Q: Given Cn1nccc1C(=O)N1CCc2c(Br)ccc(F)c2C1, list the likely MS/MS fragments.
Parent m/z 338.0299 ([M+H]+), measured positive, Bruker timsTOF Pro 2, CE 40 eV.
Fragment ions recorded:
S [above 30% of base peak]	109.0399; 134.0532; 177.0592
M [5-30%]	150.0481; 338.0309
W [below 5%]	133.0453; 138.0669; 148.0561
Collision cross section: 170.2
